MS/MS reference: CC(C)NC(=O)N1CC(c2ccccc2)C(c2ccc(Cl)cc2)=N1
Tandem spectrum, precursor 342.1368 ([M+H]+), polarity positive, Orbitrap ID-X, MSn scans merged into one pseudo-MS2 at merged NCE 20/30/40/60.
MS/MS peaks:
- 342.1365 | 65 (C19H21ClN3O+)
- 300.0899 | 43 (C16H15ClN3O+)
- 283.0635 | 39 (C16H12ClN2O+)
- 257.0839 | 19 (C15H14ClN2+)
- 193.0886 | 9 (C14H11N+)
- 146.0599 | 100 (C9H8NO+)
- 139.0057 | 21
- 138.0104 | 27 (C7H5ClN+)
- 129.0446 | 13 (C8H5N2+)
- 129.0101 | 11
- 128.0493 | 60 (C9H6N+)
- 95.0490 | 10
- 91.0541 | 8 (C7H7+)
- 77.0385 | 17 (C6H5+)
- 75.0229 | 30 (C6H3+)
- 51.0229 | 7
